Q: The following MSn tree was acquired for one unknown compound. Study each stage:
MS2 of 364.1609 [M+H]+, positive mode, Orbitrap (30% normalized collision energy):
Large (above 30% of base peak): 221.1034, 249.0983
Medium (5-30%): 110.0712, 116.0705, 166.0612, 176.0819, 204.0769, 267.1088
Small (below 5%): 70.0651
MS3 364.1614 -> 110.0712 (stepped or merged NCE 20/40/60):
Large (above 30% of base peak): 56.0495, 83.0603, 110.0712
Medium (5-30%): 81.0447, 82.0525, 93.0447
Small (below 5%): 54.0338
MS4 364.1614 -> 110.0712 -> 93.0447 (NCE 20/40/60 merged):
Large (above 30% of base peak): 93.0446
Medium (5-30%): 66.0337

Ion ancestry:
C16H22N5O5+ -(C11H14N2O5)-> C5H8N3+ -(H3N)-> C5H5N2+
Molecular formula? C16H21N5O5
Give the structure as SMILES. O=C1CCC(C(=O)NC(Cc2cnc[nH]2)C(=O)N2CCCC2C(=O)O)N1
Name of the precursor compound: Pglu-his-pro
